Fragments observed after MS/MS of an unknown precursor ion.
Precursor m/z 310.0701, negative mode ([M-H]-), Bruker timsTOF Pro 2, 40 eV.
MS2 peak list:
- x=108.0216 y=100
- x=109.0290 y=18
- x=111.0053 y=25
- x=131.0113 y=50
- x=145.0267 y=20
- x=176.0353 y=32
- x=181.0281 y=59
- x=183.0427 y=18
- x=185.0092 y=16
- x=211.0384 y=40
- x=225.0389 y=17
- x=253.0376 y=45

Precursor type [M-H]-; M(neutral) = 310.0701 + 1.0073 = 311.0774 Da.
Exam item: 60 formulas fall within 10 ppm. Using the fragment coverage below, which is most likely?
C15H12F3NO3 +1.4 ppm, 100%
C9H17N3O7S -4.3 ppm, 96%
C9H13F3N5O2P +4.8 ppm, 96%
Most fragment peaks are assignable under C15H12F3NO3, so it is kept (+1.4 ppm, RDBE 9).
Interpreting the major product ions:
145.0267 C7H4F3-, loss of C8H7NO3
131.0113 C6H2F3-, loss of C9H9NO3
111.0053 C6HF2-, loss of C9H10FNO3
109.0290 C6H5O2-, loss of C9H6F3NO
108.0216 C6H4O2-, loss of C9H7F3NO
Substructures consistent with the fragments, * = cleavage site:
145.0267 *Cc1cc(F)c(F)c(F)c1
131.0113 *c1cc(F)c(F)c(F)c1
109.0290 *c1cc(O)cc(O)c1
108.0216 *c1cc(O)cc(O)c1
Solution: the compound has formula C15H12F3NO3 and SMILES CN(Cc1cc(F)c(F)c(F)c1)C(=O)c1cc(O)cc(O)c1.
